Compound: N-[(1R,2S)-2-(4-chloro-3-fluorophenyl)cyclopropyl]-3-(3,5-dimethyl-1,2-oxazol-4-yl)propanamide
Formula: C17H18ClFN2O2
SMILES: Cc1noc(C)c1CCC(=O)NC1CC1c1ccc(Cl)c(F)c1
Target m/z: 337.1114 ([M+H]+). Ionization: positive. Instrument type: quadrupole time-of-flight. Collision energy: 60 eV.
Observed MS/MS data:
171.025 (3, C11H4FO+), 167.006 (4, C9H5ClF+), 143.007 (36, C7H5ClF+), 134.053 (96, C9H7F+), 133.046 (100, C9H6F+), 110.061 (8), 108.037 (2, C7H5F+), 107.029 (5, C7H4F+), 92.050 (4), 82.066 (6, C5H8N+), 68.050 (2, C4H6N+)
